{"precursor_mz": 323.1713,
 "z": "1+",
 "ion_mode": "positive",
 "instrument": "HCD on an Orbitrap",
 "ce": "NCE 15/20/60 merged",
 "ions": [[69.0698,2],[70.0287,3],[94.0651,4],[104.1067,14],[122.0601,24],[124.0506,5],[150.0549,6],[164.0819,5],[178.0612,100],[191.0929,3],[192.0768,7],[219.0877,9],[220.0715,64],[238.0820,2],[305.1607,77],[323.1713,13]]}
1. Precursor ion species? [M+H]+
2. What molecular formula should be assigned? C15H22N4O4
3. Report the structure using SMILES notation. C(C)(C)C(CO)NC(=O)CCc1c(C)[nH]c2cc(=O)[nH]n2c1=O
